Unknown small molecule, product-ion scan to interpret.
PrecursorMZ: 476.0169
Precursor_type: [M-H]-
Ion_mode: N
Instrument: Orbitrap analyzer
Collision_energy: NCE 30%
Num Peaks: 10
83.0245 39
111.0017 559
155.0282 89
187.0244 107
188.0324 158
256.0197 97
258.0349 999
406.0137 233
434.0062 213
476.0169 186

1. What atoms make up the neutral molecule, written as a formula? C15H13F6N3O4S2
2. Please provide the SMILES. CC(=O)Nc1nc(C)c(S(=O)(=O)Nc2ccc(C(O)(C(F)(F)F)C(F)(F)F)cc2)s1
